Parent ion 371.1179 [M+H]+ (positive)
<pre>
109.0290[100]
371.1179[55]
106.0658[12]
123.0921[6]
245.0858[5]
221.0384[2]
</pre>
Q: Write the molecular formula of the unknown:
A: C18H18N4O3S
Q: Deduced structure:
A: Cc1occc1C(=O)Nc1nc(CC(=O)NCCc2cccnc2)cs1
Q: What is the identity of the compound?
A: 2-methyl-N-[4-({[2-(pyridin-3-yl)ethyl]carbamoyl}methyl)-1,3-thiazol-2-yl]furan-3-carboxamide
Q: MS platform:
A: Bruker timsTOF Pro 2
Q: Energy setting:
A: 20/40/60 eV combined
Q: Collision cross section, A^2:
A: 182.2
